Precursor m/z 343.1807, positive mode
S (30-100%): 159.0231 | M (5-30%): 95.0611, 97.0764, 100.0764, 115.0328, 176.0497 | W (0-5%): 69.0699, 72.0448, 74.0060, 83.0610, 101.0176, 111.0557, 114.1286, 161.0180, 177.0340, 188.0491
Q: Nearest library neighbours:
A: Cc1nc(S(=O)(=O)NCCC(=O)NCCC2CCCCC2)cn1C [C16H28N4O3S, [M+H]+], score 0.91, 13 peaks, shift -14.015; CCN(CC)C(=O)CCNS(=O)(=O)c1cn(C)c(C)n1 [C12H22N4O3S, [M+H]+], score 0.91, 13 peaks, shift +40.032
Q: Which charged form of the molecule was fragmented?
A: [M+H]+
Q: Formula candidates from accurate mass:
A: C15H26N4O3S (+2.5 ppm), C15H26F4N2S (-5.4 ppm), C9H27N8O2PS (+5.5 ppm); 44 CHNOPSFCl formulas within 10 ppm
Q: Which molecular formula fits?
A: C15H26N4O3S
Q: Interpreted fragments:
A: 115.0328 C4H7N2S+, 100.0764 C5H10NO+, 97.0764 C5H9N2+, 95.0611 C5H7N2+, 72.0448 C3H6NO+
Q: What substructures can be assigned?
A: amide; sulfonamide; imidazole
Q: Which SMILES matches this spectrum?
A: CCN(C(=O)CCNS(=O)(=O)c1cn(C)c(C)n1)C1CCCC1
Q: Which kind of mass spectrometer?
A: Bruker timsTOF Pro 2
Q: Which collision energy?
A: 60 eV
Q: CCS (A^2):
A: 181.5
